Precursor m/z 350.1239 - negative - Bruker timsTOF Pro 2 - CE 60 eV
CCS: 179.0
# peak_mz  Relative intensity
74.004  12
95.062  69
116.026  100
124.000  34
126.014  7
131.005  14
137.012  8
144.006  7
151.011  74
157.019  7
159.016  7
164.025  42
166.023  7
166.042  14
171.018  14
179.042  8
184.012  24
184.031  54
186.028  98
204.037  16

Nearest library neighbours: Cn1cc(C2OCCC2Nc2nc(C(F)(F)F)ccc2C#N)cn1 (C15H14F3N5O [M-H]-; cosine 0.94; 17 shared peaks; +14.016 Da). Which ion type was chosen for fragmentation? [M-H]-. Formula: C16H16F3N5O. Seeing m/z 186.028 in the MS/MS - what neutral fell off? C9H12N2O. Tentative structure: Cc1nn(C)cc1C1OCCC1Nc1nc(C(F)(F)F)ccc1C#N.
